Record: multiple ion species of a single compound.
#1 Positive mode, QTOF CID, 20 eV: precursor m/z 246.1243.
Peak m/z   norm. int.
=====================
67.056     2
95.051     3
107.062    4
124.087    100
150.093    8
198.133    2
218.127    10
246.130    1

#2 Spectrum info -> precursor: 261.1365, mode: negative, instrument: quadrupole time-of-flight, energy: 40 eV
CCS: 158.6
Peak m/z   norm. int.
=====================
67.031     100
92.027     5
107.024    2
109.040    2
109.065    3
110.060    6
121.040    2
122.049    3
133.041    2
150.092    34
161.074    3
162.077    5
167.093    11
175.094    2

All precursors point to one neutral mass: 262.1436 from 246.1243 as [M+H-NH3]+, 262.1438 from 261.1365 as [M-H]-.
What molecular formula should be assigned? C13H18N4O2. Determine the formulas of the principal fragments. from the [M+H-NH3]+ precursor, 150.093 C9H12NO+, 124.087 C6H10N3+, 107.062 C6H7N2+, 95.051 C6H7O+. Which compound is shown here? 2-[(cyclopent-3-en-1-yl)formamido]-2-methyl-3-(1H-pyrazol-1-yl)propanamide. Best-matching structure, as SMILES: CC(Cn1cccn1)(NC(=O)C1CC=CC1)C(N)=O.
